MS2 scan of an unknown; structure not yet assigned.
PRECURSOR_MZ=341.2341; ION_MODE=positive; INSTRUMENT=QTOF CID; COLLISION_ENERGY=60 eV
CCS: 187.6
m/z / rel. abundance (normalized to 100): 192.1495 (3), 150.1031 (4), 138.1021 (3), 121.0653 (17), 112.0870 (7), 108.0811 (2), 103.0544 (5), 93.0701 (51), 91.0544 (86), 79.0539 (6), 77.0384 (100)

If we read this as [M+H]+, the neutral should be 341.2341 - 1.0073 = 340.2268 Da.
Mass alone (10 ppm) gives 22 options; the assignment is C20H28N4O, error +1.5 ppm, RDBE 9.
Major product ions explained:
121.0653 C8H9O+, loss of C12H20N4
112.0870 C5H10N3+, loss of C15H19NO
93.0701 C7H9+, loss of C13H20N4O
91.0544 C7H7+, loss of C13H22N4O; benzyl/tropylium
77.0384 C6H5+, loss of C14H24N4O; phenyl
These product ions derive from CC(C)c1n[nH]c(C2CN(Cc3ccc(CO)cc3)CC2C2CC2)n1, molecular formula C20H28N4O.
